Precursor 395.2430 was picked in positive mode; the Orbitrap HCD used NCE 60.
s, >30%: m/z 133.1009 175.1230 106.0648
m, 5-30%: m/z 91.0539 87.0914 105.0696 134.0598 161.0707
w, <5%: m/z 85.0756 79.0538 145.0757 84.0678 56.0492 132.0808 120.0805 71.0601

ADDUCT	[M+H]+
NEUTRAL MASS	394.2369
PRECURSOR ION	C23H31N4O2+
FORMULA	C23H30N4O2
SMILES	Cc1cc(C)c(CNC(=O)N2CCN(C(C(N)=O)c3ccccc3)CC2)c(C)c1
